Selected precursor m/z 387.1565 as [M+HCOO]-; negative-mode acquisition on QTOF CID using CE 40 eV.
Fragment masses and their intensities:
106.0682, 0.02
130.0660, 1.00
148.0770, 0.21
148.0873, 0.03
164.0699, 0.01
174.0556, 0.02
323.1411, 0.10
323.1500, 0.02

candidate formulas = C19H22N2O4 (+1.0 ppm), C14H23ClN6O2 (+3.5 ppm), C19H25ClF2O (+6.1 ppm), C14H28F2N2OS2 (-8.2 ppm), C16H32Cl2OS (+9.4 ppm); 57 CHNOPSFCl formulas within 10 ppm
formula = C19H22N2O4
fragments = 323.1411 C19H19N2O3-, 148.0770 C9H10NO-, 130.0660 C9H8N-
smiles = COc1ccc(CNC(=O)NC2c3ccccc3CC2O)cc1OC
name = 1-[(3,4-dimethoxyphenyl)methyl]-3-[(1R,2S)-2-hydroxy-2,3-dihydro-1H-inden-1-yl]urea
